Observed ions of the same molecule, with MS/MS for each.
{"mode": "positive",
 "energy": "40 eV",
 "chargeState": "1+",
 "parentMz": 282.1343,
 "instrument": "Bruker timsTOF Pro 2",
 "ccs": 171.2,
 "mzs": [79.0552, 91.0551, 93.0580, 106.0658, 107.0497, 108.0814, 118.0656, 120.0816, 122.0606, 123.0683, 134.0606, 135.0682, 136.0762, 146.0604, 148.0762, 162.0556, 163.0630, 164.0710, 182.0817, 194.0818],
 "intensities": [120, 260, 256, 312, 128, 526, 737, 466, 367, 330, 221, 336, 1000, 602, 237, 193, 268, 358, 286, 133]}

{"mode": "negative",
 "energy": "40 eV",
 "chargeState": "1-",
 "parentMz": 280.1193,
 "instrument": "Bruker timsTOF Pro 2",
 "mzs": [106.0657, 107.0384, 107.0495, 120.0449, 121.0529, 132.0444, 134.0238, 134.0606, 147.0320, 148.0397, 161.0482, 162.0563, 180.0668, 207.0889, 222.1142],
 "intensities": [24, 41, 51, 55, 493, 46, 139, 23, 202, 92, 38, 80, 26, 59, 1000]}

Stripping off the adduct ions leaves 281.1270 from 282.1343 as [M+H]+, 281.1266 from 280.1193 as [M-H]-.
Formula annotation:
C14H19NO5
Which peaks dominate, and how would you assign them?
from the [M+H]+ precursor, 146.0604 C9H8NO+; 136.0762 C8H10NO+; 120.0816 C8H10N+; 118.0656 C8H8N+; 108.0814 C7H10N+
Library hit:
2-{3-methyl-4-[2-(propan-2-yloxy)acetamido]phenoxy}acetic acid
Elucidated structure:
Cc1cc(OCC(=O)O)ccc1NC(=O)COC(C)C
